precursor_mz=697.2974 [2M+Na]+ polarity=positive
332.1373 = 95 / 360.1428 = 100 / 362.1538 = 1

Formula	C18H19N5O2
Smiles	COc1ccccc1CCC(=O)Nc1ccc(C)c(-n2cnnn2)c1
Name	3-(2-methoxyphenyl)-N-[4-methyl-3-(1H-1,2,3,4-tetrazol-1-yl)phenyl]propanamide
Instrument	Bruker timsTOF Pro 2
Collision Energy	40 eV
Ccs	245.3
